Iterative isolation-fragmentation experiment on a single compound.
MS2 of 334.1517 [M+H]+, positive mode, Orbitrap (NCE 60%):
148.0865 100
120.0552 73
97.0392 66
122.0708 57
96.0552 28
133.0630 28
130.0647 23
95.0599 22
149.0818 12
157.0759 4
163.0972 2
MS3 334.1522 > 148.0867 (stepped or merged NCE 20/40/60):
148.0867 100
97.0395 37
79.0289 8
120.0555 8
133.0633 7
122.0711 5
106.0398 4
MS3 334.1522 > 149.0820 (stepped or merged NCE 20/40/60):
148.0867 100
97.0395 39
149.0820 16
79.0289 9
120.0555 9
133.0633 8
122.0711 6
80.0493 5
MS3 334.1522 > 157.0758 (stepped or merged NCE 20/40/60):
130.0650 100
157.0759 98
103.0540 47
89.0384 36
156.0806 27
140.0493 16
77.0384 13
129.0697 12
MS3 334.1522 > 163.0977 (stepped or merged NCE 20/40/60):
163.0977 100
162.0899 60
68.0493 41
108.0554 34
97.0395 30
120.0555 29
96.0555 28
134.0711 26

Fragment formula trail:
C16H16N9+ -(C8H6N6)-> C8H10N3+
C16H16N9+ -(C9H7N5)-> C7H9N4+
C16H16N9+ -(C8H5N5)-> C8H11N4+
What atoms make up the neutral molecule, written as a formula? C16H15N9. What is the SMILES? c1cnc(N2CCN(c3nn4nnnc4c4ccccc34)CC2)nc1. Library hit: 2-(4-{[1,2,3,4]TETRAZOLO[5,1-A]PHTHALAZIN-6-YL}PIPERAZIN-1-YL)PYRIMIDINE.
